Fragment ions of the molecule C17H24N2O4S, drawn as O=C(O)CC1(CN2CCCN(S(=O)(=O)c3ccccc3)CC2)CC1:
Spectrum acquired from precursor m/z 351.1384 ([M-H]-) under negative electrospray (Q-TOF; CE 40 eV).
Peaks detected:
141.002 100
156.013 62
307.149 42
156.103 26
182.028 14
92.051 11
291.119 9
239.086 5
77.041 4
351.140 3
196.043 3
93.035 3
110.097 3
63.963 2
